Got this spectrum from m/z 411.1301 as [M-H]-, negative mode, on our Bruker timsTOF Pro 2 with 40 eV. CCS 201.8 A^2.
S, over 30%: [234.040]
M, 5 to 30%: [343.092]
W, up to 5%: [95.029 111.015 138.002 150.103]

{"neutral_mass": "412.1369", "formula": "C21H21FN4O2S", "fragments": "343.092 C18H16FN2O2S-, 234.040 C12H9FNOS-, 150.103 C8H12N3-", "smiles": "Cc1cc(NC(=O)c2cccc(F)c2)sc1C(=O)N1CCCCC1c1ncc[nH]1"}
